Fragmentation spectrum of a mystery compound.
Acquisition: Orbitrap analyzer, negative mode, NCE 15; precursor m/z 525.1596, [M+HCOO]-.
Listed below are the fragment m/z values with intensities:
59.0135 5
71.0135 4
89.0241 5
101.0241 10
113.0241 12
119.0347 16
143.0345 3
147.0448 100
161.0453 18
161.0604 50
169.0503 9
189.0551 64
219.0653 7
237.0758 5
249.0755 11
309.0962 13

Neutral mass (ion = [M+HCOO]-): 525.1596 - 44.9982 = 480.1614 Da.
Against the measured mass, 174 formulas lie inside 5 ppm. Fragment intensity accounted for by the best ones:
C20H28N6O4S2 +0.1 ppm, 100%
C22H31F3O4S2 -0.4 ppm, 100%
C20H20N10O5 -0.9 ppm, 100%
C23H28O11 -3.7 ppm, 100%
Tie-break: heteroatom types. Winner C23H28O11 (-3.7 ppm, RDBE 10); runner-up C20H20N10O5 needs more element kinds.
Identify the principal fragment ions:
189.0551 C11H9O3-, loss of C13H20O10
161.0604 C10H9O2-, loss of C14H20O11
161.0453 C6H9O5-, loss of C18H20O8
147.0448 C9H7O2-, loss of C15H22O11
119.0347 C4H7O4-, loss of C20H22O9
Structural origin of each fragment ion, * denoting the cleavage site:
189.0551 *OC(*)COC(=O)C=Cc1ccccc1
161.0604 *COC(=O)C=Cc1ccccc1
147.0448 *OC(=O)C=Cc1ccccc1
Compound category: Fatty Acyls / Fatty acyl glycosides
ID: COC(=O)C1=CC(O)C(O)C(OC2OC(COC(=O)C=Cc3ccccc3)C(O)C(O)C2O)C1  FORMULA: C23H28O11
Stereo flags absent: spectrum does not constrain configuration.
